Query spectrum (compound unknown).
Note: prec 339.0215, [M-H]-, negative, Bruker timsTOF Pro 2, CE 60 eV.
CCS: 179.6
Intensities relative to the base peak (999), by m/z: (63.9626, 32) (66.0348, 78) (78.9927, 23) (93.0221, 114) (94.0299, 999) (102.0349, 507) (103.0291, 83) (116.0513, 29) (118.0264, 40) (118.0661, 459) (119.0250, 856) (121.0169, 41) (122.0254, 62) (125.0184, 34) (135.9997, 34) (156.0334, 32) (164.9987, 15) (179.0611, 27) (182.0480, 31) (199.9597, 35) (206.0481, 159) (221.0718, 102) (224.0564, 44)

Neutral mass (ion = [M-H]-): 339.0215 + 1.0073 = 340.0288 Da.
Accurate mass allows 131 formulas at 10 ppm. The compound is C14H13ClN2O4S (+0.9 ppm, 9 rings plus double bonds).
Going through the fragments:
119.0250 C6H3N2O-, loss of C8H9ClO3S
103.0291 C6H3N2-, loss of C8H9ClO4S
102.0349 C7H4N-, loss of C7H8ClNO4S
94.0299 C5H4NO-, loss of C9H8ClNO3S
66.0348 C4H4N-, loss of C10H8ClNO4S
Interpreted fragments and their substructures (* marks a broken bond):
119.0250 *NC(=O)c1ncccc1*
94.0299 *c1ncccc1O
Match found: C14H13ClN2O4S / CS(=O)(=O)c1ccc(CNC(=O)c2ncccc2O)cc1Cl
